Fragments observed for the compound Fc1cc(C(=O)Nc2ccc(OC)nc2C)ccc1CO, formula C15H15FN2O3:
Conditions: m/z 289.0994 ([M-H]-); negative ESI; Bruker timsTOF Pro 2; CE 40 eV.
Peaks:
strong (>30%): 149.0353
medium (5-30%): 121.0405 274.0762
weak (<5%): 105.0345 245.0736 246.0806 256.0659 257.0733
